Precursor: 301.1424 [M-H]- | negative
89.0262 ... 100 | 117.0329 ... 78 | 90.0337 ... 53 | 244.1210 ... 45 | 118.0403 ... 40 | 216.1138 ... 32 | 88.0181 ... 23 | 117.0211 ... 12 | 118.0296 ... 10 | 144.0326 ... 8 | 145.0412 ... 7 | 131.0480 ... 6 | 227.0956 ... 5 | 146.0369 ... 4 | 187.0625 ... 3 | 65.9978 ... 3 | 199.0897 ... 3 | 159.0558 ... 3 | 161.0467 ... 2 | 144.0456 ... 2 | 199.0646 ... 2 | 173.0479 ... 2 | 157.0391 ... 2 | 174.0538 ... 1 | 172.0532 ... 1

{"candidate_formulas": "C14H18N6O2 (+1.8 ppm), C14H26N2OS2 (+3.4 ppm), C9H24FN4O4P (-7.4 ppm); 30 CHNOPSFCl formulas within 10 ppm", "formula": "C14H18N6O2", "precursor_ion": "C14H17N6O2-", "smiles": "CNC(=O)NC1CCN(C(=O)c2cccc3nn[nH]c23)CC1", "instrument": "Bruker timsTOF Pro 2", "collision_energy": "60 eV", "ccs": "179.6"}
